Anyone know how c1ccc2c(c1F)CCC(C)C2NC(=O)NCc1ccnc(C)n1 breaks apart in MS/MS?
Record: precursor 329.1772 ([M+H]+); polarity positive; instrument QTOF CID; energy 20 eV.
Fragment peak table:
mass/charge;Intensity (%)
124.087;100
150.067;28
329.178;19
167.093;16
163.092;12
166.085;5
Collision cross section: 183.9
